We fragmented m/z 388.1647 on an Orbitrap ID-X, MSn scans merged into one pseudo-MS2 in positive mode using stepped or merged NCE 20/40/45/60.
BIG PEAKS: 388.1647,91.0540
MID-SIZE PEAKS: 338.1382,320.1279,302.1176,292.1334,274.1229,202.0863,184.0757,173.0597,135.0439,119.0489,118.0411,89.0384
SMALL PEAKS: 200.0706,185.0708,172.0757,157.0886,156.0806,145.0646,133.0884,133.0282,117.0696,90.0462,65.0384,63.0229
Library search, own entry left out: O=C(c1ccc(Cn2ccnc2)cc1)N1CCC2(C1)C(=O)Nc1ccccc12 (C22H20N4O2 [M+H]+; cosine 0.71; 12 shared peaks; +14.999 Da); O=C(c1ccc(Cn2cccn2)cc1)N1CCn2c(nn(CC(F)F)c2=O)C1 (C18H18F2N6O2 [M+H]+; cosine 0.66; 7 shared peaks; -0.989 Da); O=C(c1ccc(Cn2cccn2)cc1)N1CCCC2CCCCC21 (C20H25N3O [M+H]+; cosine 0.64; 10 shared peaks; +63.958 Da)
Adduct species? [M+H]+
Neutral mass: 387.1583
Deduce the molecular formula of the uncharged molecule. C23H21N3O3
Interpreted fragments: 292.1334 C19H18NO2+; 173.0597 C11H9O2+; 91.0540 C7H7+
SMILES: O=C1OC2(CCCN(C(=O)c3ccc(Cn4ccnc4)cc3)C2)c2ccccc21
